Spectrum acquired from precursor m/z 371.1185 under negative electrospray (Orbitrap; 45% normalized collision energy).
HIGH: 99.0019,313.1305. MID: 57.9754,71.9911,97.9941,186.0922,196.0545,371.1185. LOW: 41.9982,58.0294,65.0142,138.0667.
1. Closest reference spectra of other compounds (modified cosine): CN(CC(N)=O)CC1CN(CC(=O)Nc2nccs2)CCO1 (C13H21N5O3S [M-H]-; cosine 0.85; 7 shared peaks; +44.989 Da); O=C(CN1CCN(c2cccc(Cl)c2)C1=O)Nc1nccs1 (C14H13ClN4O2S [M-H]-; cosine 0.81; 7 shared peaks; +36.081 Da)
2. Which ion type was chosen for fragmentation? [M-H]-
3. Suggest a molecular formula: C18H20N4O3S
4. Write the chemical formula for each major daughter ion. 196.0545 C8H10N3OS-, 99.0019 C3H3N2S-, 97.9941 C3H2N2S-
5. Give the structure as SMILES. CC(=O)NCc1ccc(C(=O)N2CCCC2C(=O)Nc2nccs2)cc1
